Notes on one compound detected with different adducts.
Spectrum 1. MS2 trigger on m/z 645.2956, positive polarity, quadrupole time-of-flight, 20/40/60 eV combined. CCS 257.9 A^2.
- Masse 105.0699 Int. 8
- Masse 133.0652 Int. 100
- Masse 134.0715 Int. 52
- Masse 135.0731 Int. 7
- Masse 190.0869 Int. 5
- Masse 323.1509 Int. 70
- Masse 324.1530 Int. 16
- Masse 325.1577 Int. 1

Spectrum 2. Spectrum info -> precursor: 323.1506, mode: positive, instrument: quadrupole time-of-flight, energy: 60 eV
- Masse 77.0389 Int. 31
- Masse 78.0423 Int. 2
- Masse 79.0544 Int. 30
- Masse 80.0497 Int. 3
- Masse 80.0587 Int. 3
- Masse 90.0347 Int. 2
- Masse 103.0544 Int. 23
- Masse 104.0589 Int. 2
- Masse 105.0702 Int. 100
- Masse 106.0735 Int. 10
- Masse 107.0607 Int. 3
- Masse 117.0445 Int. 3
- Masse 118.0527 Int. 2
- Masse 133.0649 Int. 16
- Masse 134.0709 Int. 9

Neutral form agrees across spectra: 322.1442 from 645.2956 as [2M+H]+; 322.1433 from 323.1506 as [M+H]+.
- Formula: C18H18N4O2
- Note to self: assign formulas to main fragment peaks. from the [2M+H]+ precursor, 323.1509 C18H19N4O2+; 190.0869 C11H12NO2+; 134.0715 C7H8N3+; 133.0652 C9H9O+; 105.0699 C8H9+
- Title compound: 2-[(2,6-dimethylphenyl)formamido]-N-(2H-indazol-6-yl)acetamide
- Putative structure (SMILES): Cc1cccc(C)c1C(=O)NCC(=O)Nc1ccc2c[nH]nc2c1
